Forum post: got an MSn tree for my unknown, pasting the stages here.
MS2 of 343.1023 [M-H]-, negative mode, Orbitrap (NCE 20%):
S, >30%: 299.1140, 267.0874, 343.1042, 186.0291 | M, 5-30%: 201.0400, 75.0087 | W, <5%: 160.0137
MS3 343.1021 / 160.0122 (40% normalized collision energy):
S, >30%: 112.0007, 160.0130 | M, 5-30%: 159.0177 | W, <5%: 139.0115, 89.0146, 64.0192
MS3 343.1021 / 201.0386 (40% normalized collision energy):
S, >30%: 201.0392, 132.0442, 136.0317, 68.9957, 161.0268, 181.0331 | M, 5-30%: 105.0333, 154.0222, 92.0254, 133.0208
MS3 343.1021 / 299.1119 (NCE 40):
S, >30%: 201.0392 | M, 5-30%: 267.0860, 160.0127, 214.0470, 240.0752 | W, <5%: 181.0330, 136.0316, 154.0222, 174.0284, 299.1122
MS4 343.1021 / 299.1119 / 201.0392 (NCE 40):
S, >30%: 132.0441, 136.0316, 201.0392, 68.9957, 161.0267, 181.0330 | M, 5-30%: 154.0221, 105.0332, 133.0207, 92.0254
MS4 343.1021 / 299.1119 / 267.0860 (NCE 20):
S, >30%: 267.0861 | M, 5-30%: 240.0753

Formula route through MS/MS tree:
C14H14F3N4O3-, minus C7H10O3 gives C7H4F3N4-
C14H14F3N4O3-, minus CO2 gives C13H14F3N4O-, minus C6H10O gives C7H4F3N4-
C14H14F3N4O3-, minus CO2 gives C13H14F3N4O-, minus CH4O gives C12H10F3N4-
Which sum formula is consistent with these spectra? C14H15F3N4O3. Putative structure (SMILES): COCC1(C(=O)O)CCN(c2nccn3nc(C(F)(F)F)cc23)C1. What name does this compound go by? 3-(methoxymethyl)-1-[2-(trifluoromethyl)pyrazolo[1,5-a]pyrazin-4-yl]pyrrolidine-3-carboxylic acid.
